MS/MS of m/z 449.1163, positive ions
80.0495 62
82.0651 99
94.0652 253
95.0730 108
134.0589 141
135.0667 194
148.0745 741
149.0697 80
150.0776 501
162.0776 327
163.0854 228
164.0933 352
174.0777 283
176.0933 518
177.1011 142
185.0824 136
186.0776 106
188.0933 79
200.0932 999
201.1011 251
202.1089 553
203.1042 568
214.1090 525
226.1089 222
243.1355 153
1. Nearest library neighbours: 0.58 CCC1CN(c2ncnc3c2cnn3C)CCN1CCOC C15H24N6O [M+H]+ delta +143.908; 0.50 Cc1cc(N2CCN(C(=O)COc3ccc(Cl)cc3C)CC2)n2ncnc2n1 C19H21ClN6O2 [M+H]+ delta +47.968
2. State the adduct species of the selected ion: [M+H]+
3. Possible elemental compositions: C19H21ClN6O3S (+1.3 ppm), C16H20Cl2F2N8O (-3.3 ppm), C21H27ClF2O2S2 (-4.2 ppm), C15H26ClF5O5S (-4.3 ppm); 168 CHNOPSFCl formulas within 5 ppm
4. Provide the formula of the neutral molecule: C19H21ClN6O3S
5. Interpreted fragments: 214.1090 C11H12N5+; 202.1089 C10H12N5+; 200.0932 C10H10N5+; 176.0933 C8H10N5+; 150.0776 C6H8N5+
6. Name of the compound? 6-[5-(5-chloro-2-methoxybenzenesulfonyl)-octahydropyrrolo[3,4-c]pyrrol-2-yl]-9-methyl-9H-purine
7. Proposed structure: c1nc2c(N3CC4CN(S(=O)(=O)c5cc(Cl)ccc5OC)CC4C3)ncnc2n1C
8. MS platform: Orbitrap ID-X
9. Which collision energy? NCE 60%
